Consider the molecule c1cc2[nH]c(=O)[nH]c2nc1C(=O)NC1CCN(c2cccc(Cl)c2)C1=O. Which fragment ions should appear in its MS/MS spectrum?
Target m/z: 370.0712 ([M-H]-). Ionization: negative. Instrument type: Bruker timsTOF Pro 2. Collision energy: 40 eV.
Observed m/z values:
- dominant, above 30% of base peak: 134.036 [C6H4N3O-] 370.072 [C17H13ClN5O3-]
- intermediate, 5-30%: 107.026 [C5H3N2O-] 133.028 177.042 [C7H5N4O2-] 203.057 [C9H7N4O2-]
- minor, below 5%: 159.030 199.062 [C10H7N4O-] 215.057 [C10H7N4O2-] 235.029
CCS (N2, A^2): 196.6
